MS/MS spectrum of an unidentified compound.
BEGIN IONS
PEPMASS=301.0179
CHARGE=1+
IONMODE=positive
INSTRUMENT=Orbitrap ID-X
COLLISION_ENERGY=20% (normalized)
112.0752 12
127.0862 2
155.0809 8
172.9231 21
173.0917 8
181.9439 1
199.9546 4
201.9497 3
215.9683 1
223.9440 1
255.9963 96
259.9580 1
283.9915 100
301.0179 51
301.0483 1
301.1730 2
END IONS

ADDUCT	[M+H]+
FORMULA	C11H13BrN2O3
SMILES	NC(=O)C1CCN(C(=O)c2ccc(Br)o2)CC1
